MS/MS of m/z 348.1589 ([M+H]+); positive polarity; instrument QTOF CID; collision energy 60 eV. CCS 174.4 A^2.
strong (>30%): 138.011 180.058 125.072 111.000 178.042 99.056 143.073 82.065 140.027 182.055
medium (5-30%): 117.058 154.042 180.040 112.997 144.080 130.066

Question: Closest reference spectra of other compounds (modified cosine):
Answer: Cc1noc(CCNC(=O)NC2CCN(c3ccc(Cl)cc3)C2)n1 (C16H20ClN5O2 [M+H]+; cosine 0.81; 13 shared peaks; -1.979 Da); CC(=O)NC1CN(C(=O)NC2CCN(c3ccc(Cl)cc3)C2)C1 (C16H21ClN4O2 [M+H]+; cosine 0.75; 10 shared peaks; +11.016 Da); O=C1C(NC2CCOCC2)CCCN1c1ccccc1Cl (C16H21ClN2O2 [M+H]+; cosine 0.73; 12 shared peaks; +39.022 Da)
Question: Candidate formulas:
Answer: C17H22ClN5O (+1.0 ppm), C17H30ClNS2 (+2.3 ppm), C14H23ClFN5O2 (-2.3 ppm); 59 CHNOPSFCl formulas within 10 ppm
Question: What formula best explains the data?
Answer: C17H22ClN5O
Question: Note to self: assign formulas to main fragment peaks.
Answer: 180.058 C10H11ClN+, 178.042 C10H9ClN+, 138.011 C7H5ClN+, 125.072 C6H9N2O+, 111.000 C6H4Cl+
Question: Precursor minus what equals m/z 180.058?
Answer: C7H12N4O
Question: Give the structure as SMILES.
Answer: C1CN(c2cccc(Cl)c2)CC1NC(=O)NCCCn1ccnc1
